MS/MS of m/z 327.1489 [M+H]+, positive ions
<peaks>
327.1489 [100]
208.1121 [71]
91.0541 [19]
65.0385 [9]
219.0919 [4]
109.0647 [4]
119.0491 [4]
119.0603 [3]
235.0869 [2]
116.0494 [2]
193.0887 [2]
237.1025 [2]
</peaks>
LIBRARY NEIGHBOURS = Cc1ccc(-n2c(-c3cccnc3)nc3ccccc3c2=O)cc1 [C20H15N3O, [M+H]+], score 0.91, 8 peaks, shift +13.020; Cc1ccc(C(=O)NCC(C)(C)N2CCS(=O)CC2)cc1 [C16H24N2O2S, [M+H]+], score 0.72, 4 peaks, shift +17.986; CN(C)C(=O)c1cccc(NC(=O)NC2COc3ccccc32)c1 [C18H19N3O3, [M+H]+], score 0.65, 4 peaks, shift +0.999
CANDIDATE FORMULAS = C12H16F2N8O (+0.3 ppm), C22H18N2O (-0.9 ppm), C14H20ClFN6 (-1.8 ppm), C12H24FN2O5P (+2.9 ppm), C15H15FN8 (+3.8 ppm); 22 CHNOPSFCl formulas within 5 ppm
FORMULA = C22H18N2O
RDBE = 15
SMILES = Cc1cccc(-n2c(-c3ccccc3C)nc3ccccc3c2=O)c1
NAME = 2-(2-methylphenyl)-3-(3-methylphenyl)-4(3H)-quinazolinone
INSTRUMENT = Orbitrap ID-X, MSn scans merged into one pseudo-MS2
COLLISION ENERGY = stepped or merged NCE 20/40/60
